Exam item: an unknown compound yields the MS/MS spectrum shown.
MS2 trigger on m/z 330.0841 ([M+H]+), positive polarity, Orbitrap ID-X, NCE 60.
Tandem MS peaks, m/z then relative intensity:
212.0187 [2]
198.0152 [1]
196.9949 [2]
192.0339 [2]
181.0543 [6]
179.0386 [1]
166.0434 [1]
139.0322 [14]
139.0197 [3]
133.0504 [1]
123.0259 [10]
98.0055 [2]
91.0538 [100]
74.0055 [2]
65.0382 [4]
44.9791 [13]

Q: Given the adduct [M+H]+, what is the neutral mass? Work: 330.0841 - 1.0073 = 329.0768 Da.
Mass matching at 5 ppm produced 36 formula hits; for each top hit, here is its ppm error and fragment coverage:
C15H15N5S2 -0.2 ppm, 100%
C9H14F3N5O3S -0.4 ppm, 99%
C14H17ClFN3OS +1.0 ppm, 99%
C12H16FN5OS2 -3.7 ppm, 100%
Tie-break: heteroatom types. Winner C15H15N5S2 (-0.2 ppm, RDBE 11); runner-up C12H16FN5OS2 needs more element kinds.
The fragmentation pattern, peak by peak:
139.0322 C6H7N2S+, loss of C9H9N3S
123.0259 C7H7S+, loss of C8H9N5S
91.0538 C7H7+, loss of C8H9N5S2; benzyl/tropylium
44.9791 CHS+, loss of C14H15N5S
Substructures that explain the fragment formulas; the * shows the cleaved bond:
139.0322 *c1cc(C)nc(SC)n1
123.0259 *SCc1ccccc1
91.0538 *Cc1ccccc1
Output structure CSc1nc(C)cc(-n2cnc(SCc3ccccc3)n2)n1, formula C15H15N5S2.
